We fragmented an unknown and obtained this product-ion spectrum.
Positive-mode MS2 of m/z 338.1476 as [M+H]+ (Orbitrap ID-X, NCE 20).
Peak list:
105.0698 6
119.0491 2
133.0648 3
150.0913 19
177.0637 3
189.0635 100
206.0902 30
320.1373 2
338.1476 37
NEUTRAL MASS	337.1402
FORMULA	C17H18F3N3O
SMILES	Cc1cc(C(F)(F)F)nc(CCNC(=O)CCc2ccccc2)n1
